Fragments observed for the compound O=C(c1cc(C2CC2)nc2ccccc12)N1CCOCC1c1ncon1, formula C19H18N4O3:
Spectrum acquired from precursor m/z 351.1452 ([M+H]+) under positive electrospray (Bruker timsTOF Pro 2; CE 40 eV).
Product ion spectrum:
above 30% of base peak | 168.0815 [C12H10N+]	169.0893 [C12H11N+]	196.0766 [C13H10NO+]	281.1291 [C17H17N2O2+]
5-30% | 167.0736 [C12H9N+]	213.1028 [C13H13N2O+]	223.1238 [C15H15N2+]	225.1033 [C14H13N2O+]	238.0987	253.1350 [C16H17N2O+]	308.1404	351.1459 [C19H19N4O3+]
below 5% | 185.1092 [C12H13N2+]	195.0985	210.1030	265.1367 [C17H17N2O+]
Ion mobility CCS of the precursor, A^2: 183.0
